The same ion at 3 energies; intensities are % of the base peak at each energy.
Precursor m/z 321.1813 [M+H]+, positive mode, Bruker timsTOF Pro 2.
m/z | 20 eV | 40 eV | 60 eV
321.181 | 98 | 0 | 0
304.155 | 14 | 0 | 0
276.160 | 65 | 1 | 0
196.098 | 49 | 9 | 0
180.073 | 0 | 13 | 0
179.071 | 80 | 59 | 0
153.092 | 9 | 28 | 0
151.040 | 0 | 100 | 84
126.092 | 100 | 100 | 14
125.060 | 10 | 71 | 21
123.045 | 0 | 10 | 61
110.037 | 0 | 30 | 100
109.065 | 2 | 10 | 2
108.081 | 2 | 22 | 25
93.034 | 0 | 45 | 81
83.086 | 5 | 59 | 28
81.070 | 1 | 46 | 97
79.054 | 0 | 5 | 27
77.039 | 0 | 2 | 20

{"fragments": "304.155 C17H22NO4+, 276.160 C16H22NO3+, 196.098 C10H14NO3+, 179.071 C10H11O3+, 153.092 C9H13O2+, 151.040 C8H7O3+, 126.092 C7H12NO+, 125.060 C7H9O2+", "formula": "C17H24N2O4", "smiles": "CCOc1ccc(C(=O)NC2CCC(C(N)=O)CC2)cc1OC"}
